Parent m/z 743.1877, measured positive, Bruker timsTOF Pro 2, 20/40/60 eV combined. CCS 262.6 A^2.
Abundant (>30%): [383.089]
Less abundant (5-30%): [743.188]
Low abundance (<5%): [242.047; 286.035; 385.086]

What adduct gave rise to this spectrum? [2M+Na]+. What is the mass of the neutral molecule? 360.0989. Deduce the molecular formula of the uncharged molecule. C17H17ClN4O3. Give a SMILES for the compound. O=C(O)C1CCCN1C(=O)c1nc(C2CC2)n(-c2ccccc2Cl)n1.
